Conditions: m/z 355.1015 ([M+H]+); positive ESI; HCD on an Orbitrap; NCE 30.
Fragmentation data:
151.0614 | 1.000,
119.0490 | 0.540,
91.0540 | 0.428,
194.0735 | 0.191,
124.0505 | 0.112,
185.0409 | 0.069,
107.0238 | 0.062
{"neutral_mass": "354.0940", "precursor_ion": "C15H14F3N4O3+", "fragments": "185.0409 C9H7F2O2+, 151.0614 C6H7N4O+, 119.0490 C8H7O+, 91.0540 C7H7+", "diagnostic_ions": "91.0540 = benzyl/tropylium", "formula": "C15H13F3N4O3", "groups": "alcohol; benzene ring; pyrimidine; trifluoromethyl", "smiles": "FC(F)(F)Oc1ccccc1C(CO)Nc1ncnc2onc(C)c12", "name": "2-({3-methyl-[1,2]oxazolo[5,4-d]pyrimidin-4-yl}amino)-2-[2-(trifluoromethoxy)phenyl]ethan-1-ol"}
